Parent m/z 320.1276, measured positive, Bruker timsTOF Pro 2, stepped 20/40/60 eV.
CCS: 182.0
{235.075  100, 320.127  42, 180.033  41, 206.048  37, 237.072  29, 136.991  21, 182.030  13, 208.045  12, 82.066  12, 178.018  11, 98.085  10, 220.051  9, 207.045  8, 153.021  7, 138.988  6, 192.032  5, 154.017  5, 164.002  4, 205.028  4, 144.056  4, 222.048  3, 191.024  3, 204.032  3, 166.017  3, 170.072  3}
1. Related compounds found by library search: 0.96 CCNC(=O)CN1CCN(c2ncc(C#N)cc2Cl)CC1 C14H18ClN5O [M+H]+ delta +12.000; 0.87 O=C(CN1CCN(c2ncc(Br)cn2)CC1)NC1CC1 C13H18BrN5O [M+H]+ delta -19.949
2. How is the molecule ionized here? [M+H]+
3. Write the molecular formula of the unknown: C15H18ClN5O
4. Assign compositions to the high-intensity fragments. 235.075 C11H12ClN4+; 206.048 C10H9ClN3+; 180.033 C8H7ClN3+; 136.991 C6H2ClN2+; 82.066 C5H8N+
5. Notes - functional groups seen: amide, tertiary amine, nitrile, pyridine, piperazine, aryl chloride
6. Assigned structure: C=CCNC(=O)CN1CCN(c2ncc(C#N)cc2Cl)CC1
